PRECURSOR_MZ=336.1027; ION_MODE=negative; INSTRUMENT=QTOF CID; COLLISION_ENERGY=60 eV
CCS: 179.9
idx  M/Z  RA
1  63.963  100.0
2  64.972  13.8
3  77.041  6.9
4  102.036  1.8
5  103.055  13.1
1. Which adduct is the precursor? [M-H]-
2. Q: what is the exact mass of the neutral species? 337.1096
3. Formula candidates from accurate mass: C15H19N3O4S (+1.0 ppm), C12H17F2N3O6 (+4.3 ppm), C11H18F2N5O3P (-4.6 ppm), C17H17F2NO4 (-7.7 ppm); 67 CHNOPSFCl formulas within 10 ppm
4. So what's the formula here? C15H19N3O4S
5. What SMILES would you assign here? CC(NS(=O)(=O)Cc1cc(-c2ccccc2)no1)C(=O)N(C)C
6. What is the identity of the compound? N,N-dimethyl-2-[(3-phenyl-1,2-oxazol-5-yl)methanesulfonamido]propanamide
